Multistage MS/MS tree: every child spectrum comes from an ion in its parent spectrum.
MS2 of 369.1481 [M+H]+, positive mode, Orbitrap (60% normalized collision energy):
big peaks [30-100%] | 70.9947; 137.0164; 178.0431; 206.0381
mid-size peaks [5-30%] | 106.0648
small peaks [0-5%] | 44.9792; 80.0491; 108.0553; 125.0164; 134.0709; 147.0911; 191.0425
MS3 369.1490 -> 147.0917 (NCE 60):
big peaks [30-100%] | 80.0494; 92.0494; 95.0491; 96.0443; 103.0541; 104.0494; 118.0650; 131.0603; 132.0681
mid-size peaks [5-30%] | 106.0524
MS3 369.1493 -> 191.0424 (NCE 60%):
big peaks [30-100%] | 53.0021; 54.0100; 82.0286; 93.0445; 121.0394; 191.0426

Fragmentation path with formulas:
C18H21N6OS+ -(C9H10N4OS)-> C9H11N2+
Suggest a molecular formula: C18H20N6OS. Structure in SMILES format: C1CNCC(c2cccnc2)N1C(=O)c1sc(-c2cnn(C)c2)nc1C. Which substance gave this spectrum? 1-[4-methyl-2-(1-methyl-1H-pyrazol-4-yl)-1,3-thiazole-5-carbonyl]-2-(pyridin-3-yl)piperazine.
